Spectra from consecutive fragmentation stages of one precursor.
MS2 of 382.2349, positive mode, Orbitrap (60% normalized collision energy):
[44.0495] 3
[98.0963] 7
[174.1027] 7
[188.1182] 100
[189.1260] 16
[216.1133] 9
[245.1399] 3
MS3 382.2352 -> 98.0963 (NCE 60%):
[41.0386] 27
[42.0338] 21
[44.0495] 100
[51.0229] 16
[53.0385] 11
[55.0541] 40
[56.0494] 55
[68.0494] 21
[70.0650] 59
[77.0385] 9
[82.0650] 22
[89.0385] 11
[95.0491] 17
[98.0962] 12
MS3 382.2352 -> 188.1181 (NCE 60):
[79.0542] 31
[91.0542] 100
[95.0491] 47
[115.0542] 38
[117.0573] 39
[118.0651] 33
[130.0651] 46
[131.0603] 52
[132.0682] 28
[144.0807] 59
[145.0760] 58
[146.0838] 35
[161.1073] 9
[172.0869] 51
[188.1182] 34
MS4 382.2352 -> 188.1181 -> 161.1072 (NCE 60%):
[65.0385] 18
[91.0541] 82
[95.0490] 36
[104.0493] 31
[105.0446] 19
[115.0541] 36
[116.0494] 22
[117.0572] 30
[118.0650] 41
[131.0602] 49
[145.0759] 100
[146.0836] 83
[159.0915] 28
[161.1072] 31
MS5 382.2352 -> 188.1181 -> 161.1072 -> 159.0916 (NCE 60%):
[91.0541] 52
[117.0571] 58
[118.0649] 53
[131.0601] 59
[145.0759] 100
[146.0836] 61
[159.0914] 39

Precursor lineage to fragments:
C20H28N7O+ -(C14H16N6O)-> C6H12N+
C20H28N7O+ -(C9H14N4O)-> C11H14N3+ -(CHN)-> C10H13N2+ -(H2)-> C10H11N2+
{"adduct": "[M+H]+", "formula": "C20H27N7O", "smiles": "C(C1CCCN(C(=O)Cc2c(C)nc3c(c(C)nn3C)c2C)C1)n1ccnn1"}
